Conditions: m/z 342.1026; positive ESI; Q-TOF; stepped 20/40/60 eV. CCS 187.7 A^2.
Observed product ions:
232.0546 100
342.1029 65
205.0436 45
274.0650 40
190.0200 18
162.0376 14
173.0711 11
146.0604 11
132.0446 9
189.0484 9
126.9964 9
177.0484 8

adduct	[M+H]+
formula	C16H15N5O2S
name	2-acetamido-N-{3-[(1H-imidazol-1-yl)methyl]phenyl}-1,3-thiazole-4-carboxamide
smiles	CC(=O)Nc1nc(C(=O)Nc2cccc(Cn3ccnc3)c2)cs1
